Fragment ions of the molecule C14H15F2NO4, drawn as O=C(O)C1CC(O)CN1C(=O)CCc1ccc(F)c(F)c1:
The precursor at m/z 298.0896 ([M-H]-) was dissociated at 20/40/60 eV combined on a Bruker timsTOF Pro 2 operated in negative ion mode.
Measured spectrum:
113.020 / 9% = C6H3F2-, 130.051 / 100% = C5H8NO3-, 139.036 / 6% = C8H5F2-, 167.031 / 5% = C9H5F2O-, 198.074 / 8% = C10H10F2NO-, 226.069 / 9% = C11H10F2NO2-, 298.090 / 66% = C14H14F2NO4-
